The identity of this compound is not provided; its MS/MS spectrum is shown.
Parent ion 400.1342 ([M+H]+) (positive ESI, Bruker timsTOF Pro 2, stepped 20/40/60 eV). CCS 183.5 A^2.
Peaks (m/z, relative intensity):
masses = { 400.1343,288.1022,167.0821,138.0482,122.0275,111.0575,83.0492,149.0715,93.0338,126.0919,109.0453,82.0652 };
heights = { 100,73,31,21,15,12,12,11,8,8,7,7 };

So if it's [M+H]+, the molecule itself is 400.1342 - 1.0073 = 399.1269 Da.
Accurate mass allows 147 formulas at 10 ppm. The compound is C17H22FN3O5S (+1.3 ppm, 8 rings plus double bonds).
Explaining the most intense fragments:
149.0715 C8H9N2O+, loss of C9H14FNO4S
122.0275 C3H8NO2S+, loss of C14H15FN2O3
109.0453 C7H6F+, loss of C10H17N3O5S; fluorobenzyl
93.0338 C6H5O+, loss of C11H18FN3O4S
83.0492 C5H7O+, loss of C12H16FN3O4S
The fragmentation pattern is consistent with Cc1noc(C2CCC(CN(CCOc3ccc(F)cc3)S(C)(=O)=O)O2)n1, formula C17H22FN3O5S.
